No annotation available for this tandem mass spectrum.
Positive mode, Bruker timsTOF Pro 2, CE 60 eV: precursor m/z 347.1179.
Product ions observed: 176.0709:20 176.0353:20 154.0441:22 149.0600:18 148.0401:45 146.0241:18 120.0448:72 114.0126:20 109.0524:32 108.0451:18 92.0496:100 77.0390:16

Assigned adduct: [M+H]+. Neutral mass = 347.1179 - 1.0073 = 346.1106 Da.
90 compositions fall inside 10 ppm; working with C16H18N4O3S (+1.9 ppm; RDBE 10).
Fragment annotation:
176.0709 C10H10NO2+, loss of C6H9N3OS
176.0353 C9H6NO3+, loss of C7H13N3S
154.0441 C6H8N3S+, loss of C10H11NO3
148.0401 C8H6NO2+, loss of C8H13N3OS
120.0448 C7H6NO+, loss of C9H13N3O2S
114.0126 C3H4N3S+, loss of C13H15NO3
92.0496 C6H6N+, loss of C10H13N3O3S
Fragmentation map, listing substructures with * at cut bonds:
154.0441 *CSc1nncn1CC=C
The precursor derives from N-(3,4-dihydro-2H-1,5-benzodioxepin-7-yl)-2-{[4-(prop-2-en-1-yl)-4H-1,2,4-triazol-3-yl]sulfanyl}acetamide (C16H18N4O3S), SMILES C(=O)(CSc1nncn1CC=C)Nc1ccc2c(c1)OCCCO2.
